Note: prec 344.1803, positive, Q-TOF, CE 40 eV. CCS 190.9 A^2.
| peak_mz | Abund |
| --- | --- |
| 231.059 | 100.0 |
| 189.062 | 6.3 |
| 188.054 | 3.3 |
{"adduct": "[M+H]+", "formula": "C19H25N3OS", "fragments": "231.059 C12H11N2OS+, 189.062 C11H11NS+, 188.054 C11H10NS+", "smiles": "Cc1nc(-c2ccccc2)sc1CNC(=O)N(C)C1CCCCC1"}
